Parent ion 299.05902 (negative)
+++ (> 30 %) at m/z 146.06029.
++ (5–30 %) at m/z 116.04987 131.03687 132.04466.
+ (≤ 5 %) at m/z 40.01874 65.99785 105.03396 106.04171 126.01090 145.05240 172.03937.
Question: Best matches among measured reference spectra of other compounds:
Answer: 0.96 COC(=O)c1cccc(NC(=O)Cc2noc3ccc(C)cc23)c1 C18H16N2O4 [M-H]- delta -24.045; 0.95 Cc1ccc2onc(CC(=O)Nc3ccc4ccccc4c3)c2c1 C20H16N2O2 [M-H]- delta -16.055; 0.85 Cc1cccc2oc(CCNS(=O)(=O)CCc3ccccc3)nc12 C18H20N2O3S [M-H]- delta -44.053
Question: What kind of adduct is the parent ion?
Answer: [M-H]-
Question: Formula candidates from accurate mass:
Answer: C7H14F5N2O3P (+0.3 ppm), C16H13ClN2O2 (-0.9 ppm), C13H16O6S (-1.5 ppm), C13H14ClFN2O3 (-4.7 ppm); 25 CHNOPSFCl formulas within 5 ppm
Question: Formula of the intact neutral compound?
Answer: C16H13ClN2O2
Question: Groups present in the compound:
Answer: amide, benzene ring, aryl chloride
Question: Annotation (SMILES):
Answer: Cc1cccc2c(CC(=O)Nc3ccc(Cl)cc3)noc12
Question: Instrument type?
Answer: Orbitrap ID-X
Question: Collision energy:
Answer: NCE 60
